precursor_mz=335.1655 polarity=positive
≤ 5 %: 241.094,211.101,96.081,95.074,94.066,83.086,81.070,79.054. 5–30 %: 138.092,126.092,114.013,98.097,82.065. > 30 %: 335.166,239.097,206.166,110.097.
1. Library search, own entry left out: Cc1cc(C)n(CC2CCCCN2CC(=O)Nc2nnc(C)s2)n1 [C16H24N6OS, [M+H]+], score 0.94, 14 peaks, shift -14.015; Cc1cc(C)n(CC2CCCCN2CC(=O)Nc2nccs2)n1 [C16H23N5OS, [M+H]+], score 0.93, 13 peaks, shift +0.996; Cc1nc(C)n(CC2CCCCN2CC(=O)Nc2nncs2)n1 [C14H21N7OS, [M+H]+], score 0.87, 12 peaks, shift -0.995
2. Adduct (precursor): [M+H]+
3. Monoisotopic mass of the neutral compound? 334.1576
4. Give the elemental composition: C15H22N6OS
5. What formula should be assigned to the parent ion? C15H23N6OS+
6. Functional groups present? amide; tertiary amine; piperidine; pyrazole
7. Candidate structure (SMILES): n1csc(NC(=O)CN2CCCCC2Cn2nc(C)cc2C)n1
8. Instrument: Bruker timsTOF Pro 2
9. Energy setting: 20/40/60 eV combined
10. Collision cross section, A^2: 177.9
